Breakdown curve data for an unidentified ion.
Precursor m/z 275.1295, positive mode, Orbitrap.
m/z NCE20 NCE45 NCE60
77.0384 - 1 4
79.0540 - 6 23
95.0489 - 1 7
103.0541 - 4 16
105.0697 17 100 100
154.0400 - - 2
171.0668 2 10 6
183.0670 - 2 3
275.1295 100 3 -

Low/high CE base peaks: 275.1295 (C17H15N4+) / 105.0697 (C8H9+).
1. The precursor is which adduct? [M+H]+
2. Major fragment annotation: 105.0697 C8H9+; 103.0541 C8H7+; 79.0540 C6H7+
3. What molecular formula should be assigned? C17H14N4
4. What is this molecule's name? Senexin A
5. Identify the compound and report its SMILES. N#Cc1ccc2ncnc(NCCc3ccccc3)c2c1
